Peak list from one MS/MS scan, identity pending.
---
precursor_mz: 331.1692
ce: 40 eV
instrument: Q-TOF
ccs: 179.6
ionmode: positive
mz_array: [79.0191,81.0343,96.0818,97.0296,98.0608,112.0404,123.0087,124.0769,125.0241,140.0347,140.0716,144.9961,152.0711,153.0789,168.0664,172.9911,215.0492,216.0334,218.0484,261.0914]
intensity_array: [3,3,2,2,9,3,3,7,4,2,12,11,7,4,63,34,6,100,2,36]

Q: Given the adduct [M+H]+, what is the neutral mass? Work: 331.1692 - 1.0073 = 330.1619 Da.
My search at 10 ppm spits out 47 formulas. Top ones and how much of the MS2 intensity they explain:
C13H20F2N6O2 +1.0 ppm, 89%
C12H27FN2O5S -1.7 ppm, 92%
C15H26N2O4S +1.8 ppm, 100%
C16H22N6S -2.2 ppm, 86%
C15H26N2O4S was retained as the molecular formula: +1.8 ppm, RDBE 4, best fragment agreement.
How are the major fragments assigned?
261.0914 C10H17N2O4S+, loss of C5H10
216.0334 C8H10NO4S+, loss of C7H17N
172.9911 C6H5O4S+, loss of C9H22N2
152.0711 C8H10NO2+, loss of C7H17NO2S
144.9961 C5H5O3S+, loss of C10H22N2O
124.0769 C7H10NO+, loss of C8H17NO3S
98.0608 C5H8NO+, loss of C10H19NO3S
Structural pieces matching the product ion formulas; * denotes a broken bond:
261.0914 *N(CC)C(=O)c1cc(S(=O)(=O)N(C)C)c(C)o1
216.0334 *C(=O)c1cc(S(=O)(=O)N(C)C)c(C)o1
172.9911 *C(=O)c1cc(S(*)(=O)=O)c(C)o1
152.0711 *c1cc(C(=O)N(*)CC)oc1C
Note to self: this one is CCN(C(=O)c1cc(S(=O)(=O)N(C)C)c(C)o1)C(C)C(C)C, C15H26N2O4S.
